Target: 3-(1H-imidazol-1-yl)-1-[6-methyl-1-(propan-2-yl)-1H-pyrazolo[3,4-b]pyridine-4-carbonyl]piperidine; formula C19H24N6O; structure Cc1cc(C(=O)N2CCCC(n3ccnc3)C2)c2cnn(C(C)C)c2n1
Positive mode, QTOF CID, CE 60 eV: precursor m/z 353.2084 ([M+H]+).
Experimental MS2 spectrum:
132.0561, 1.00 (C7H6N3+);
174.1031, 0.93 (C10H12N3+);
134.0717, 0.58 (C7H8N3+);
105.0455, 0.15 (C6H5N2+);
106.0653, 0.10 (C7H8N+);
160.0508, 0.08 (C8H6N3O+);
79.0546, 0.07;
77.0388, 0.07
